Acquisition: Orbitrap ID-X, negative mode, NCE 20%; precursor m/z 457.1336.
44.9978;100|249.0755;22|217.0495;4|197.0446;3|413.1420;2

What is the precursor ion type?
[M+HCOO]-
So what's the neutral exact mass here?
412.1369
Which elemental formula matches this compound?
C19H24O10
Notes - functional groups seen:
ester; alcohol; methoxy; glycoside; benzene ring; furan
Structural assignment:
COC(=O)CCc1cc2ccoc2c(OC)c1OC1OC(CO)C(O)C(O)C1O
Known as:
Cnidioside B methyl ester
